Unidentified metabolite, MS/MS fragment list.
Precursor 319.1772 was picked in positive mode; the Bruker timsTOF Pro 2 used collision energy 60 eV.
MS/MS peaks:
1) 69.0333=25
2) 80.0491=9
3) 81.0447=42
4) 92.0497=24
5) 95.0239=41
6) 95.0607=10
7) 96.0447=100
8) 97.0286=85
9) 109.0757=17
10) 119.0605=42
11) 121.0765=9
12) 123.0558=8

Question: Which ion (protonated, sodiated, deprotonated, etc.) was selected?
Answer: [M+H]+
Question: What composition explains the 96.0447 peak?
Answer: C5H6NO+
Question: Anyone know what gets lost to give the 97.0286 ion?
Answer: C11H18N4O
Question: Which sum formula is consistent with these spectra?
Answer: C16H22N4O3
Question: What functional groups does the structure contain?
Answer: amide; pyrazole
Question: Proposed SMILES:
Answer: CCn1nccc1C1OCCC1C(=O)N(C)Cc1cc(C)on1
